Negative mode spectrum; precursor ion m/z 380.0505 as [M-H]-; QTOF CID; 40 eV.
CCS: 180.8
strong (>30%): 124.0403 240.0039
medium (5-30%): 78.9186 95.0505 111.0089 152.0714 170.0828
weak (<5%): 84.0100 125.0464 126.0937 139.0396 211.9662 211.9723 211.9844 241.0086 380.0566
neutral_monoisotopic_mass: 381.0576. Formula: C17H20BrNO4. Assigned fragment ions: 240.0039 C10H11BrNO-; 211.9723 C8H7BrNO-; 170.0828 C8H12NO3-; 152.0714 C8H10NO2-; 124.0403 C6H6NO2-; 111.0089 C5H3O3-; 95.0505 C6H7O-; 78.9186 Br-. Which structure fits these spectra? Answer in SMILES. CN(C(=O)CC1(C(=O)O)CCC1)C1CCOc2ccc(Br)cc21. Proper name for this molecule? 1-{[(6-bromo-3,4-dihydro-2H-1-benzopyran-4-yl)(methyl)carbamoyl]methyl}cyclobutane-1-carboxylic acid.
